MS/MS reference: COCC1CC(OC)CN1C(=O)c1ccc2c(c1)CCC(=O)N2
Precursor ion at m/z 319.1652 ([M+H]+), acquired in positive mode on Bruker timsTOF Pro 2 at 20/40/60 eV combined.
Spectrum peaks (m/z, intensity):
Mz = 174.0563 rel_int = 100 assignment = C10H8NO2+; Mz = 118.0663 rel_int = 13 assignment = C8H8N+; Mz = 146.0610 rel_int = 9 assignment = C9H8NO+
Mz = 319.1658 rel_int = 9 assignment = C17H23N2O4+; Mz = 287.1405 rel_int = 6 assignment = C16H19N2O3+; Mz = 117.0585 rel_int = 4 assignment = C8H7N+
Mz = 91.0555 rel_int = 4 assignment = C7H7+; Mz = 104.0505 rel_int = 3 assignment = C7H6N+
Collision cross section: 178.9
